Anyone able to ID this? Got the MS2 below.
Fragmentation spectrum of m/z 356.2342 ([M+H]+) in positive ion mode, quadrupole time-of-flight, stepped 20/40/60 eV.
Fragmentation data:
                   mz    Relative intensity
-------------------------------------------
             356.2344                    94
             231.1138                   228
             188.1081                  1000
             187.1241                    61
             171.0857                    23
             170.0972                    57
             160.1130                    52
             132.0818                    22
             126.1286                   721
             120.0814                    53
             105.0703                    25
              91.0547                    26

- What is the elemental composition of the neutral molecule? C21H29N3O2
- 2D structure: C1CCC12CCN(C(=O)NC(CN1CCCC1=O)c1ccccc1)CC2
